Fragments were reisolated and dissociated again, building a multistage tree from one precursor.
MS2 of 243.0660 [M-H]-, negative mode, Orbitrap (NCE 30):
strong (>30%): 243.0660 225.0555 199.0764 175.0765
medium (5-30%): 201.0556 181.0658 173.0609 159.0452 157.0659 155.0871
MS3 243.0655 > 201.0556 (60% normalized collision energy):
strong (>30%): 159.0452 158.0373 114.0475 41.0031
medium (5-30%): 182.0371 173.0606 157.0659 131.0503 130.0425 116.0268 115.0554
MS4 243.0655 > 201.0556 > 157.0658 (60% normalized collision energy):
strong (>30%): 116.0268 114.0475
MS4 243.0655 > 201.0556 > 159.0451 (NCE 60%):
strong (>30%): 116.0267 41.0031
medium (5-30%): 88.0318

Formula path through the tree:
C14H11O4- -(C2H2O)-> C12H9O3- -(CO2)-> C11H9O-
C14H11O4- -(C2H2O)-> C12H9O3- -(C2H2O)-> C10H7O2-
Molecular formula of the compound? C14H12O4
Natural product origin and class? Shikimates and Phenylpropanoids > Stilbenoids > Monomeric stilbenes
Molecular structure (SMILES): Oc1cc(O)cc(C=Cc2ccc(O)cc2O)c1
Identity: Oxyresveratrol
